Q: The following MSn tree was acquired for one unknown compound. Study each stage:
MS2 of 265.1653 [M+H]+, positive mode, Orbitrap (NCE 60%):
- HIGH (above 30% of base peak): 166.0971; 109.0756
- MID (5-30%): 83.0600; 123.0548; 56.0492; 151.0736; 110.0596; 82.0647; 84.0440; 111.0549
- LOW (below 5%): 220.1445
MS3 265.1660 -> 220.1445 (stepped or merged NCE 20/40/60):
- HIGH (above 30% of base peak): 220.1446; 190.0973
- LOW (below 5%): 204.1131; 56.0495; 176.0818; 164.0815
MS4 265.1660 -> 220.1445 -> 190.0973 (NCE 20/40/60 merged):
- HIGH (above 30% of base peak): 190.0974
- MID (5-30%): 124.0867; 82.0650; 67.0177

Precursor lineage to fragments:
C13H21N4O2+ -(CH3NO)-> C12H18N3O+ -(C2H6)-> C10H12N3O+
Empirical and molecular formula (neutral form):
C13H20N4O2
2D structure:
Cc1cc(OC)nc(N2CCNC(=O)C2CCC)n1
Compound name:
4-(4-methoxy-6-methylpyrimidin-2-yl)-3-propylpiperazin-2-one
